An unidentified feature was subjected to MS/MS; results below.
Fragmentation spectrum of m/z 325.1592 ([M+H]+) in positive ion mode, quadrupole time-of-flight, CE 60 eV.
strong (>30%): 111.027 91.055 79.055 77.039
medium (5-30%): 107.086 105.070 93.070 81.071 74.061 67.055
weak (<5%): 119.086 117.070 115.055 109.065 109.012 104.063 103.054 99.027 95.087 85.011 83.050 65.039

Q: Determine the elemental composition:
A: C16H24N2O3S
Q: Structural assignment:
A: C(CNC(=O)NC1CCOC2(CCOCC2)C1)c1ccsc1
